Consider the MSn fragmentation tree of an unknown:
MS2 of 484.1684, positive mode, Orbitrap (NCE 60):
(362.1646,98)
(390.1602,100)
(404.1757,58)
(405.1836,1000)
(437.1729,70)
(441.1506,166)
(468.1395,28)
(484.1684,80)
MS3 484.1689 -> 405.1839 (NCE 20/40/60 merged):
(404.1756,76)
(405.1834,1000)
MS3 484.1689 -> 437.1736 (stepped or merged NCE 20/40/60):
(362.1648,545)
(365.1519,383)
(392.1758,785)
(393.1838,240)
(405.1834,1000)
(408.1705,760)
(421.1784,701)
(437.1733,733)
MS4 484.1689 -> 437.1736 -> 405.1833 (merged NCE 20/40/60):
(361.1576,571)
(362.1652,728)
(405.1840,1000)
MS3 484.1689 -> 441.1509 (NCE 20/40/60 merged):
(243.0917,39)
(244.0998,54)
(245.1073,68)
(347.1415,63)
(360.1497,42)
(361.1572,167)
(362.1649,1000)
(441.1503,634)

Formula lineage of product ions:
C28H26N3O3S+ -(CH3O2S)-> C27H23N3O+
C28H26N3O3S+ -(CH3S)-> C27H23N3O3+ -(O2)-> C27H23N3O+
adduct: [M+H]+
formula: C28H25N3O3S
class: Organoheterocyclic compounds > Azoles > Imidazoles
smiles: COc1ccc2cc(-c3c(-c4ccncc4)nc(-c4ccc(S(C)(=O)=O)cc4C)n3C)ccc2c1
